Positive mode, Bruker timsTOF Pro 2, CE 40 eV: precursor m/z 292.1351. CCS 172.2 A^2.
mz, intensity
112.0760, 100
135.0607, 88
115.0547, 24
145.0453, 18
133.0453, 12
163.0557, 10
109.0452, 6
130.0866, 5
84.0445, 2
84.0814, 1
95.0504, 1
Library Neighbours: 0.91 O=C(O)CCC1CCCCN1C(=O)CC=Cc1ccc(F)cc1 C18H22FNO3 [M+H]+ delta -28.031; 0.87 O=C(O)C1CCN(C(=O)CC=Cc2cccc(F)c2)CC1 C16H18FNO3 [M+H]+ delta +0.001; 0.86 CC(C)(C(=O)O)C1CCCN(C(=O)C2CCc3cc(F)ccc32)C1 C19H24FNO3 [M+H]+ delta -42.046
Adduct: [M+H]+
Neutral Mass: 291.1271
Candidate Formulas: C9H18FN7OS (+0.2 ppm), C16H18FNO3 (+2.6 ppm), C10H19FN5O2P (+6.1 ppm); 23 CHNOPSFCl formulas within 10 ppm
Formula: C16H18FNO3
Smiles: O=C(CC=Cc1ccc(F)cc1)NC1CCC(C(=O)O)C1
Name: (1R,3S)-3-[4-(4-fluorophenyl)but-3-enamido]cyclopentane-1-carboxylic acid
